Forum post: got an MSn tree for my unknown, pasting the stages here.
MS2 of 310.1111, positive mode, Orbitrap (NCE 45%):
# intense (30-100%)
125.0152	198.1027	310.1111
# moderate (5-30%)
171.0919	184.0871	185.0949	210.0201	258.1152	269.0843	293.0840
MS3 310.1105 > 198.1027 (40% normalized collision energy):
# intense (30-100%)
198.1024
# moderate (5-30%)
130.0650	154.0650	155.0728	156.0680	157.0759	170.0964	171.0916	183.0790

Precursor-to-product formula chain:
C18H17ClN3+ -(C6H5Cl)-> C12H12N3+
1. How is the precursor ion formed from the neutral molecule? [M+H]+
2. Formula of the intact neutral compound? C18H16ClN3
3. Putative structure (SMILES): Cc1cc2n(n1)C(c1ccc(Cl)cc1)Nc1c(C)cccc1-2
